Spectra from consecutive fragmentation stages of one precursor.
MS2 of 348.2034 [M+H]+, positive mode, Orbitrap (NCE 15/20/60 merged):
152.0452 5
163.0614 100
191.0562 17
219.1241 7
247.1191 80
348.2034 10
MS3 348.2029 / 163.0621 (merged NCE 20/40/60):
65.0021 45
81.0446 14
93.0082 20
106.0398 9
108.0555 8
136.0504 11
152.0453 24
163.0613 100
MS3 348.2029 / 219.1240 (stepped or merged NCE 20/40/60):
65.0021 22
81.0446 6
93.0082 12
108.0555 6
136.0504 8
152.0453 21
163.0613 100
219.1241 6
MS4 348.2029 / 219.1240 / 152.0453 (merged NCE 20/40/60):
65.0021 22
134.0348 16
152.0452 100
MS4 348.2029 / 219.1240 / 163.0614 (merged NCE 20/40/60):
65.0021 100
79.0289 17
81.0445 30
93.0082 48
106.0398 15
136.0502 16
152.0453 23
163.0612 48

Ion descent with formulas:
C17H26N5O3+, minus C10H19NO2 gives C7H7N4O+
C17H26N5O3+, minus C6H11NO2 gives C11H15N4O+, minus C4H8 gives C7H7N4O+
- Which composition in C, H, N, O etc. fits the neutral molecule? C17H25N5O3
- Any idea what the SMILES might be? Cc1nn(CC(=O)NCC2CCCO2)c(=O)c2c1cnn2C(C)(C)C
